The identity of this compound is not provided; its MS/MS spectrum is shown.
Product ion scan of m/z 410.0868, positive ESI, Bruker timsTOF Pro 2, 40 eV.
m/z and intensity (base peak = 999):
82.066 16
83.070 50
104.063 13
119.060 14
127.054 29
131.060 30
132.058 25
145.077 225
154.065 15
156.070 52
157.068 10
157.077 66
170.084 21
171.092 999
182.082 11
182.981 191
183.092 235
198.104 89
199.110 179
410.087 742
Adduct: [M+H]+
Neutral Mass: 409.0790
Precursor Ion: C21H21BrN3O+
Fragments: 198.104 C12H12N3+; 183.092 C12H11N2+; 182.981 C8H8Br+; 171.092 C11H11N2+; 157.077 C10H9N2+; 156.070 C10H8N2+; 145.077 C9H9N2+
Formula: C21H20BrN3O
Rdbe: 13
Groups: amide, benzene ring, pyridine, aryl bromide
Name: 2-(3-bromophenyl)-1-(4-{1H-pyrrolo[2,3-b]pyridin-3-yl}-1,2,3,6-tetrahydropyridin-1-yl)propan-1-one
Smiles: c1(C(C)C(=O)N2CC=C(c3c[nH]c4ncccc34)CC2)cccc(Br)c1
